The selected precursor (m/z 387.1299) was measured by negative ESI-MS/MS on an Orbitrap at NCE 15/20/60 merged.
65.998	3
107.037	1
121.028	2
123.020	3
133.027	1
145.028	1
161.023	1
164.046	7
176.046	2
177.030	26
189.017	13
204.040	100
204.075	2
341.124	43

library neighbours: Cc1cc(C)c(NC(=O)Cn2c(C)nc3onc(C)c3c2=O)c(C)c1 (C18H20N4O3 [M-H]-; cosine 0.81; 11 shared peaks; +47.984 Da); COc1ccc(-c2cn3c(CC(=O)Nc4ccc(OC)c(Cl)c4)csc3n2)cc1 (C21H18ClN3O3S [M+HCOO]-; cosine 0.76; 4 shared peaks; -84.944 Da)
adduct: [M+HCOO]-
neutral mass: 342.1328
formula: C17H18N4O4
groups: amide, benzene ring, pyrimidine
name: 2-{3,6-DIMETHYL-4-OXO-4H,5H-[1,2]OXAZOLO[5,4-D]PYRIMIDIN-5-YL}-N-(4-ETHOXYPHENYL)ACETAMIDE
smiles: CCOc1ccc(NC(=O)Cn2c(C)nc3onc(C)c3c2=O)cc1
